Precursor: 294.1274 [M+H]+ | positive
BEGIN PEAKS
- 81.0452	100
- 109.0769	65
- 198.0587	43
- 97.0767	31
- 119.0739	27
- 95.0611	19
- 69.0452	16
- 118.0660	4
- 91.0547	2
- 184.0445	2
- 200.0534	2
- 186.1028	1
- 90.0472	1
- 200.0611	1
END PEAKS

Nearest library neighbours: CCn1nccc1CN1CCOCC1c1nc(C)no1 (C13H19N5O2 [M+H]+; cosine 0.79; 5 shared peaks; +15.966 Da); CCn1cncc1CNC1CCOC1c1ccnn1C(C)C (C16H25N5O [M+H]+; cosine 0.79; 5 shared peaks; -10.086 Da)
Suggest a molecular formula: C14H19N3O2S
Sum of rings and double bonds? 7
Putative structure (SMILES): CCn1nccc1CNc1ccc(C)c(S(C)(=O)=O)c1
Which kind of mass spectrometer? Bruker timsTOF Pro 2
CE: 40 eV
Collision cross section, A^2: 164.3
